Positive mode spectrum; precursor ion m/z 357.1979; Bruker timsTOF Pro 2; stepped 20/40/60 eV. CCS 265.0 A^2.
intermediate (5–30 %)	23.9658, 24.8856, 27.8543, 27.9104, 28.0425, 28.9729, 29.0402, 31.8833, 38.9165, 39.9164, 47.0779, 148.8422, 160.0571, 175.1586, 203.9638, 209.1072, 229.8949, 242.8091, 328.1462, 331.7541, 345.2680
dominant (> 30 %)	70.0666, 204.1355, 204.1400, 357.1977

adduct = [M+H]+
formula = C21H25FN2O2
smiles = Cc1ccccc1C(=O)NC(CC(C)C)C(=O)NCc1ccccc1F
